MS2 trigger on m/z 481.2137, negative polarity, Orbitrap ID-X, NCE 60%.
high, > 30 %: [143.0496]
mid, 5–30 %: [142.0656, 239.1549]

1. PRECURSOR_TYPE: [M-H]-
2. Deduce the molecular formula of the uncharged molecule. C30H30N2O4
3. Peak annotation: 239.1549 C16H19N2-; 143.0496 C10H7O-
4. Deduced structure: O=C(COc1ccc2ccccc2c1)NC1CCCCC1NC(=O)COc1ccc2ccccc2c1
